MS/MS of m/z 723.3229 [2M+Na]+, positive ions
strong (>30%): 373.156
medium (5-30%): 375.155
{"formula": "C18H26N2O3S", "rdbe": "7", "instrument": "Bruker timsTOF Pro 2", "collision_energy": "20 eV", "ccs": "261.9"}
